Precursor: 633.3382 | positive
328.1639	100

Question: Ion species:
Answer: [2M+Na]+
Question: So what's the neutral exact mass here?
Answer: 305.1739
Question: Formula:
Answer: C16H23N3O3
Question: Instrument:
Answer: Bruker timsTOF Pro 2
Question: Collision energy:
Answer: 40 eV
Question: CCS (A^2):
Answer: 248.6
